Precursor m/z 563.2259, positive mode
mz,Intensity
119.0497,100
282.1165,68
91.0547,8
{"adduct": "[2M+H]+", "formula": "C14H19NO3S", "precursor_ion": "C28H39N2O6S2+", "fragments": "282.1165 C14H20NO3S+; 119.0497 C8H7O+; 91.0547 C7H7+", "smiles": "Cc1ccc(C(=O)N(C)C2(C)CCS(=O)(=O)C2)cc1", "instrument": "Bruker timsTOF Pro 2", "collision_energy": "20/40/60 eV combined", "ccs": "221.1"}
